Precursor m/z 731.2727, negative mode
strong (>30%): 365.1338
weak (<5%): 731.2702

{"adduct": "[2M-H]-", "formula": "C15H21F3N2O5", "precursor_ion": "C30H41F6N4O10-", "rdbe": "5", "instrument": "Bruker timsTOF Pro 2", "collision_energy": "20 eV", "ccs": "257.1"}
